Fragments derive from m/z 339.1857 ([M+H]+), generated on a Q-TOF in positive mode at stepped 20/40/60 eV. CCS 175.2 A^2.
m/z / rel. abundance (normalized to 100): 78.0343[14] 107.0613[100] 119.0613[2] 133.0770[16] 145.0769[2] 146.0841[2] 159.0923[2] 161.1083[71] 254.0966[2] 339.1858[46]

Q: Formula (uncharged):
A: C16H26N4O2S
Q: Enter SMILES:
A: CN(C1CCN(c2ccccn2)CC1)S(=O)(=O)N1CCCCC1
Q: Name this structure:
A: N-methyl-N-[1-(pyridin-2-yl)piperidin-4-yl]piperidine-1-sulfonamide
